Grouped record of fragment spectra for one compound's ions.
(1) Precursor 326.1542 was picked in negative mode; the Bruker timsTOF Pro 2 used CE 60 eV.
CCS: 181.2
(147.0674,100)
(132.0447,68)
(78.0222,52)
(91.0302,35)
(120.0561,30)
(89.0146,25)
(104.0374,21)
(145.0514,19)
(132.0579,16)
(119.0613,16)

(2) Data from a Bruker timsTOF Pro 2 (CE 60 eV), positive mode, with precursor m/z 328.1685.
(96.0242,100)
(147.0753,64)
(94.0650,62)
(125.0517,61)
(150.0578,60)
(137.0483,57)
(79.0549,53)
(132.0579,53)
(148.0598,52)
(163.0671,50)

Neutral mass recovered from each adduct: 327.1615 from 326.1542 as [M-H]-; 327.1612 from 328.1685 as [M+H]+.
Composition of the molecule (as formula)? C16H18FN7. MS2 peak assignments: from the [M-H]- precursor, 147.0674 C7H7N4-; 132.0579 C7H6N3-; 119.0613 C7H7N2-; 91.0302 C5H3N2-; 89.0146 C5HN2-. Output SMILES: CCc1nnc2ccc(NC3CCN(c4ncccc4F)C3)nn12.
